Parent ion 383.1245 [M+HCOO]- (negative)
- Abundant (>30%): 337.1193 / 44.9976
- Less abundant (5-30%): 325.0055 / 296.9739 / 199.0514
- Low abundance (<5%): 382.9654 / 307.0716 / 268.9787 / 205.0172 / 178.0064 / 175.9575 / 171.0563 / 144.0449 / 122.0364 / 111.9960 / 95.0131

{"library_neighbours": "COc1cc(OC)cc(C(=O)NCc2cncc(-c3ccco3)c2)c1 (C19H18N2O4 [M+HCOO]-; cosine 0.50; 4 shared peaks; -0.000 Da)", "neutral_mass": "338.1267", "formula": "C19H18N2O4", "fragments": "337.1193 C19H17N2O4-; 199.0514 C11H7N2O2-", "smiles": "COc1cc(OC)cc(C(=O)NCc2ccc(-c3ccoc3)nc2)c1", "instrument": "Orbitrap ID-X, MSn scans merged into one pseudo-MS2", "collision_energy": "NCE 15/20/40/60 merged"}
